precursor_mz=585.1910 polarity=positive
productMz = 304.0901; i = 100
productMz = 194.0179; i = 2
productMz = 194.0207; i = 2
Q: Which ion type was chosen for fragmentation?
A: [2M+Na]+
Q: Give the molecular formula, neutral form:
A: C12H15N3O5
Q: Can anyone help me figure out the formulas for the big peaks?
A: 304.0901 C12H15N3NaO5+
Q: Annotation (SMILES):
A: CC(C(=O)O)N(C(=O)c1c[nH]c(=O)n(C)c1=O)C1CC1
Q: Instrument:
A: Bruker timsTOF Pro 2
Q: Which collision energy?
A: 20 eV
Q: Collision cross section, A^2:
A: 228.8
